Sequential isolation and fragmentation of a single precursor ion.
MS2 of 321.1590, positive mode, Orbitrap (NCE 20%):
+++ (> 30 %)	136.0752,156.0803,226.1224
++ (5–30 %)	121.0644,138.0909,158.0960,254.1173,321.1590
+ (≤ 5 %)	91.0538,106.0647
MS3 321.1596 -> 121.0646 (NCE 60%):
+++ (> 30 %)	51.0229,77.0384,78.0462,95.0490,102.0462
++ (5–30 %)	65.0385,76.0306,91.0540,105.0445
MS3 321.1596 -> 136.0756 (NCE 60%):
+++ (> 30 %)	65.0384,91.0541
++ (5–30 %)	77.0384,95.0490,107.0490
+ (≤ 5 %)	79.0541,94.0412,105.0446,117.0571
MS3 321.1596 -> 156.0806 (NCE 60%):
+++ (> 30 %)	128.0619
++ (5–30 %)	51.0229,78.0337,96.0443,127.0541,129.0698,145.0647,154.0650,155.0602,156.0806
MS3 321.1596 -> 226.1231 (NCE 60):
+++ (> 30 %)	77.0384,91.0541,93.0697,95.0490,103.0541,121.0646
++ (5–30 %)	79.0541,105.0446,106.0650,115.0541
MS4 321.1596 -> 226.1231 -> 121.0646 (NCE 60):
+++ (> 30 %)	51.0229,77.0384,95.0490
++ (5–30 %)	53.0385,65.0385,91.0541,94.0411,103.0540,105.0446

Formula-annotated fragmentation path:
C20H21N2O2+ -(C12H12N2O)-> C8H9O+
C20H21N2O2+ -(C12H11NO)-> C8H10NO+
C20H21N2O2+ -(C9H11NO2)-> C11H10N+
C20H21N2O2+ -(C5H5NO)-> C15H16NO+ -(C7H7N)-> C8H9O+
1. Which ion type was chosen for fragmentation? [M+H]+
2. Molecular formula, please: C20H20N2O2
3. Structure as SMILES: O=C(NCCc1ccc(O)cc1)C(c1ccccc1)n1cccc1
4. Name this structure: N-[2-(4-hydroxyphenyl)ethyl]-2-phenyl-2-(1H-pyrrol-1-yl)acetamide
